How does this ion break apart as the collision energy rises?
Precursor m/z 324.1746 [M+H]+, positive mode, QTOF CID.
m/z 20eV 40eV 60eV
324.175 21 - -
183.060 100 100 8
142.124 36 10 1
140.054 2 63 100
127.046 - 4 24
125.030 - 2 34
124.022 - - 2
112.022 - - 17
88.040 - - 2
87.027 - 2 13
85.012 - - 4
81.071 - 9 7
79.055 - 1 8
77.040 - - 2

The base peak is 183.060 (C8H11N2OS+) when the collision energy is low and 140.054 (C7H10NS+) when it is high.
Formula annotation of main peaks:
183.060 C8H11N2OS+; 142.124 C8H16NO+; 140.054 C7H10NS+; 127.046 C6H9NS+; 125.030 C6H7NS+; 112.022 C5H6NS+
Molecular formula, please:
C16H25N3O2S
Predicted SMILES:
C1COCC2(CCC2)CN1C(=O)NCCc1ncc(CC)s1
Assigned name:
N-[2-(5-ethyl-1,3-thiazol-2-yl)ethyl]-6-oxa-9-azaspiro[3.6]decane-9-carboxamide
